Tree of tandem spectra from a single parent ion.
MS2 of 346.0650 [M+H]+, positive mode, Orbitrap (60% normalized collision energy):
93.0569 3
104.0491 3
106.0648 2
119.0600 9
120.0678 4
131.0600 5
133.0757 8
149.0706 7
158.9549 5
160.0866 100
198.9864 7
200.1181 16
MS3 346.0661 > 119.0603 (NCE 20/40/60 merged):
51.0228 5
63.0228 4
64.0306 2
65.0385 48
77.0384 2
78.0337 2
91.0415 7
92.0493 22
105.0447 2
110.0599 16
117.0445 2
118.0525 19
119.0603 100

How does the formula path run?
C15H17BrN5+ -(C8H10BrN3)-> C7H7N2+
{"formula": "C15H16BrN5", "smiles": "Cc1cc(C)c(C#N)c(N2CC(Cn3cc(Br)cn3)C2)n1"}
